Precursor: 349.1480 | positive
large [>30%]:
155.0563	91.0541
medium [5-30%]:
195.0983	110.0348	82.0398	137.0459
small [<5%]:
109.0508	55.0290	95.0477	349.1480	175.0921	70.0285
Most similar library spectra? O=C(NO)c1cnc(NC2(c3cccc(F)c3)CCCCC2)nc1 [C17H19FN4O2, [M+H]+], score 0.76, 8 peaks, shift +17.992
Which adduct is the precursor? [M+H]+
Chemical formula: C17H18F2N4O2
Looking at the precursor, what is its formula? C17H19F2N4O2+
Compound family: Pyrimidines and pyrimidine derivatives
Give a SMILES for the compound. O=C(NO)c1cnc(NC2(c3ccccc3)CCC(F)(F)CC2)nc1
Instrument: Orbitrap ID-X
Which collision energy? stepped or merged NCE 20/30/60
